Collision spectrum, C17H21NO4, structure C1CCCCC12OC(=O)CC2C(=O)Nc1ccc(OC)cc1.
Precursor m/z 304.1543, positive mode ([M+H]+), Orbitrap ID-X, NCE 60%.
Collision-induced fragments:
122.0595 100
93.0694 60
124.0751 56
79.0537 52
91.0537 46
135.0799 42
67.0538 32
107.0850 31
107.0486 23
163.0749 18
117.0693 18
119.0850 14
